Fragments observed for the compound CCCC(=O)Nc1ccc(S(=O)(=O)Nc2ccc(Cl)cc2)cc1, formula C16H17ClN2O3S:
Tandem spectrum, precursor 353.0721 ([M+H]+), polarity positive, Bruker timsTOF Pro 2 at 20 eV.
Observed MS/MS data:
moz:93.057 | int:0.08 | ion:C6H7N+
moz:108.045 | int:0.08
moz:126.011 | int:0.18 | ion:C6H5ClN+
moz:127.019 | int:0.10 | ion:C9H3O+
moz:140.017 | int:0.05 | ion:C6H6NOS+
moz:156.012 | int:0.27 | ion:C6H6NO2S+
moz:162.092 | int:0.16 | ion:C10H12NO+
moz:163.099 | int:0.08
moz:164.107 | int:0.19 | ion:C10H14NO+
moz:210.059 | int:0.03 | ion:C10H12NO2S+
moz:226.054 | int:1.00 | ion:C10H12NO3S+
moz:353.073 | int:0.65 | ion:C16H18ClN2O3S+
CCS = 189.0
